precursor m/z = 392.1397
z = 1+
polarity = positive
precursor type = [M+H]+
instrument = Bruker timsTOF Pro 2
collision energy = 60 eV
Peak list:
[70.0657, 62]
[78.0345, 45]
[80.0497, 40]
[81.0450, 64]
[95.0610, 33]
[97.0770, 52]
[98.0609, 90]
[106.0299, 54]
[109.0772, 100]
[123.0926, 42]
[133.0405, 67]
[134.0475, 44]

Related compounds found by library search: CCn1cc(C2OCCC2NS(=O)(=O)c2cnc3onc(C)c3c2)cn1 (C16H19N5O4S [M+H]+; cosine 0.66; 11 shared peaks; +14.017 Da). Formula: C17H21N5O4S. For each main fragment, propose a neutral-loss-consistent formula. 133.0405 C7H5N2O+, 109.0772 C6H9N2+, 98.0609 C5H8NO+. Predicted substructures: sulfonamide, pyridine, pyrazole. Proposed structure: CCn1cc(C2OCCCC2NS(=O)(=O)c2cnc3onc(C)c3c2)cn1.
